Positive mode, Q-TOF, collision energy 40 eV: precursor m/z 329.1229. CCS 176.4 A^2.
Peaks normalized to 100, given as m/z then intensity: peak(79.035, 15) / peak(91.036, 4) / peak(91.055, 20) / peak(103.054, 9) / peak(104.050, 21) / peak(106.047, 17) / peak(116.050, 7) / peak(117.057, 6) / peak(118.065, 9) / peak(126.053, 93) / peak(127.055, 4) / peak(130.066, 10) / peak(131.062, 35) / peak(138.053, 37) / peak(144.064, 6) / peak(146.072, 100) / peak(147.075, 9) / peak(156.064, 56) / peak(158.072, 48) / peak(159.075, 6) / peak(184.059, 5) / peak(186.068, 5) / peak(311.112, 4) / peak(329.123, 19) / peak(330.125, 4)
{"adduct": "[M+H]+", "formula": "C14H15F3N4O2", "smiles": "CC(O)(CNC(=O)Cn1cc(-c2ccccc2)nn1)C(F)(F)F", "name": "2-(4-phenyl-1H-1,2,3-triazol-1-yl)-N-(3,3,3-trifluoro-2-hydroxy-2-methylpropyl)acetamide"}
